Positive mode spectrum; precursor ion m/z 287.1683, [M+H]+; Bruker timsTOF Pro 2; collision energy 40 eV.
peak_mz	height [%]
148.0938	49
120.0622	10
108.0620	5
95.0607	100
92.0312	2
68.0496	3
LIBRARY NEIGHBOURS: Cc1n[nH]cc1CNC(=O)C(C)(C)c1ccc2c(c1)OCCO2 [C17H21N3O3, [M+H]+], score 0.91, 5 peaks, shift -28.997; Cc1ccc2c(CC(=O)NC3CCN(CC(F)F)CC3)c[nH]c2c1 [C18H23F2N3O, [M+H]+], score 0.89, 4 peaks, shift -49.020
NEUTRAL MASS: 286.1605
CANDIDATE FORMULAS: C13H20F2N4O (+1.8 ppm), C11H25F2N2O2P (-4.0 ppm), C8H23FN6O2S (+8.0 ppm); 11 CHNOPSFCl formulas within 10 ppm
FORMULA: C13H20F2N4O
PRECURSOR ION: C13H21F2N4O+
SMILES: Cn1cnc(CNC(=O)C2CCCN(CC(F)F)C2)c1
